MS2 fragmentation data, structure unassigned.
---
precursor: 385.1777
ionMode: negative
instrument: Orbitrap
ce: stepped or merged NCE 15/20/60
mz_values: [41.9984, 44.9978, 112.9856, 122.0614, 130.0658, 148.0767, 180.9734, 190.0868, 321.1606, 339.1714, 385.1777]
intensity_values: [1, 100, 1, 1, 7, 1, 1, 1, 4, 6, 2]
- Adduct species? [M+HCOO]-
- Mass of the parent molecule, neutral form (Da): 340.1787
- Note: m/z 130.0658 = C9H8N-
- State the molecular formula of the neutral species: C20H24N2O3
- Functional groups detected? alcohol, urea, benzene ring
- Connectivity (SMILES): CC(C)Oc1ccccc1CNC(=O)NC1c2ccccc2CC1O
